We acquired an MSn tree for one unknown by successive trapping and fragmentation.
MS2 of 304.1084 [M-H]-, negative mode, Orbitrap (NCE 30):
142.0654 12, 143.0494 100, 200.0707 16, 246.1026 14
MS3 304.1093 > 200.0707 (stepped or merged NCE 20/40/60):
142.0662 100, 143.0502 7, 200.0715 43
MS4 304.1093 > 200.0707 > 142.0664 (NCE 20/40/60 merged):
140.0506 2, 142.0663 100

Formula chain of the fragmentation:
C18H14N3O2- -(C6H4N2)-> C12H10NO2- -(C2H2O2)-> C10H8N-
- Empirical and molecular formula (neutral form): C18H15N3O2
- Output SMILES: O=C(COc1cccc2ccccc12)NN=Cc1cccnc1
